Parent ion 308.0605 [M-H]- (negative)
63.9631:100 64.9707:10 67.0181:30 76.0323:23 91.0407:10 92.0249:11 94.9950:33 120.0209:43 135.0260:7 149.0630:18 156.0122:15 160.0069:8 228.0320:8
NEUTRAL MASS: 309.0671
FORMULA: C14H15NO5S
PRECURSOR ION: C14H14NO5S-
RDBE: 8
SMILES: CCOC(=O)c1cccc(S(=O)(=O)NCc2ccco2)c1
INSTRUMENT: Bruker timsTOF Pro 2
COLLISION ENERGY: 60 eV
CCS: 173.1
